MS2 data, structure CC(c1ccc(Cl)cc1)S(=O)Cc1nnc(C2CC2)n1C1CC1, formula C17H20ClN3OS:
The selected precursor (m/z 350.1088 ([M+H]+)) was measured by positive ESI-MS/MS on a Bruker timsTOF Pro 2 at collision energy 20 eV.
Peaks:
+++, > 30 %: 163.111 212.086 | ++, 5–30 %: 148.087 162.103 211.078 | +, ≤ 5 %: 139.031 350.110
CCS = 176.6
